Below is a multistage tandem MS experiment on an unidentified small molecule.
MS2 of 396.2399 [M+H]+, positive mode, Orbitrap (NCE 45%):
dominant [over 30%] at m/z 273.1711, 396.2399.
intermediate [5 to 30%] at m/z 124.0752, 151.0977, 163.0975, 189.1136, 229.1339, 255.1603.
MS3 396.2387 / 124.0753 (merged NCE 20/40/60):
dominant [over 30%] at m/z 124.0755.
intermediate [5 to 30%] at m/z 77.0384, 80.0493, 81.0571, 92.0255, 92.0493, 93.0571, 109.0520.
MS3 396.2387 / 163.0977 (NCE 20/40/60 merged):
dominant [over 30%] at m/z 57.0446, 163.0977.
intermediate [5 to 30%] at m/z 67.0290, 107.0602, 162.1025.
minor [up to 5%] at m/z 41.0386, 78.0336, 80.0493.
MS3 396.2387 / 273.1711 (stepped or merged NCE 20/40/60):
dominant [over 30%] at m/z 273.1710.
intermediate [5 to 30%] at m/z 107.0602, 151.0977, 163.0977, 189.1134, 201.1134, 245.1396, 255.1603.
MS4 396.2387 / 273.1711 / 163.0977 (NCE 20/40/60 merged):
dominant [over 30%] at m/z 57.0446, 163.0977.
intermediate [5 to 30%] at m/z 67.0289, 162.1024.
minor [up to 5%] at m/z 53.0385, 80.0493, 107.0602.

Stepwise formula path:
C22H30N5O2+, minus C15H20N4O gives C7H10NO+
C22H30N5O2+, minus C14H19NO2 gives C8H11N4+
C22H30N5O2+, minus C7H9NO gives C15H21N4O+, minus C7H10O gives C8H11N4+
Proposed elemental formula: C22H29N5O2
Molecular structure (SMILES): c1(NC(=O)CCC2CCN(c3cc(NC4CC4)ncn3)CC2)cccc(OC)c1
